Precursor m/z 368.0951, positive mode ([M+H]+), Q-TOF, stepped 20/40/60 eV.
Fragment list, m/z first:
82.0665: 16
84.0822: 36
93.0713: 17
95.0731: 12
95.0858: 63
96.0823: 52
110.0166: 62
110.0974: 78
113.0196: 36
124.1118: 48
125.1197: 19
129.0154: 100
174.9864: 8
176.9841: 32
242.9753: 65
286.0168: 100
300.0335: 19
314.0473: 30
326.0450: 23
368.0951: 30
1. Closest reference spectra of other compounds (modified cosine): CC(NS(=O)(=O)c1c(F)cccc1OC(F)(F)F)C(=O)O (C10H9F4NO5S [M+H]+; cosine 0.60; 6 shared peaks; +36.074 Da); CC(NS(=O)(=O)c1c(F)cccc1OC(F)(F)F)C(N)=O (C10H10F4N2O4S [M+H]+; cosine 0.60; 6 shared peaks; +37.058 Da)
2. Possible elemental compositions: C10H22ClNO11 (-0.9 ppm), C15H17F4NO3S (+3.5 ppm), C13H22NO7PS (+6.4 ppm); 123 CHNOPSFCl formulas within 10 ppm
3. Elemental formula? C15H17F4NO3S
4. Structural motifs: sulfonamide, benzene ring, trifluoromethyl, aryl fluoride
5. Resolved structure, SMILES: CN(C(C1CC1)C1CC1)S(=O)(=O)c1c(F)cccc1OC(F)(F)F
